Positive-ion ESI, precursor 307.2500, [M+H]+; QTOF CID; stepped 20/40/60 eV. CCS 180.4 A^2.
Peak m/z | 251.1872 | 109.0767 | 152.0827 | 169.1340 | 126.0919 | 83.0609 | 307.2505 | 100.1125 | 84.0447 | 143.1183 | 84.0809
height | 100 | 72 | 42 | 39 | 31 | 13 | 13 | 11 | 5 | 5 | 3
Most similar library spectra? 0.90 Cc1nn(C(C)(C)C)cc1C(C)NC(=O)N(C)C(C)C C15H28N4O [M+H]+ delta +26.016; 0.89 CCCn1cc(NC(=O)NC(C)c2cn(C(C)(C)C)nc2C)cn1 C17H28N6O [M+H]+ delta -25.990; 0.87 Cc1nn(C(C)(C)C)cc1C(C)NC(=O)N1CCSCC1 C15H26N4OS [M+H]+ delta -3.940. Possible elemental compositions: C14H31FN4O2 (-1.2 ppm), C17H30N4O (+2.5 ppm), C16H35ClN2O (-3.5 ppm), C10H27FN10 (+7.5 ppm), C14H34N4OS (-8.5 ppm); 7 CHNOPSFCl formulas within 10 ppm. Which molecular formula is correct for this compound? C17H30N4O. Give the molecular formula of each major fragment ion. 251.1872 C13H23N4O+; 152.0827 C7H10N3O+; 109.0767 C6H9N2+. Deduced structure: Cc1nn(C(C)(C)C)cc1C(C)NC(=O)N(C(C)C)C1CC1.
